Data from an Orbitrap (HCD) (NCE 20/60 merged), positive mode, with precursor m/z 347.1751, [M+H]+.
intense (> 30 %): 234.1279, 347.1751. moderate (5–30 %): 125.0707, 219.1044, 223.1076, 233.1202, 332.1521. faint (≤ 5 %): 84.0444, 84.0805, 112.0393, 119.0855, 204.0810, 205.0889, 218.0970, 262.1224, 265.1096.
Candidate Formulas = C14H23F5N2O2 (-0.4 ppm), C22H22N2O2 (-0.9 ppm), C19H26ClF3 (+0.9 ppm), C15H19FN8O (+3.6 ppm), C10H25F2N6O3P (-4.5 ppm); 25 CHNOPSFCl formulas within 5 ppm
Formula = C22H22N2O2
Smiles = CCc1ccc(-c2cc(C(=O)N3CCOCC3)c3ccccc3n2)cc1
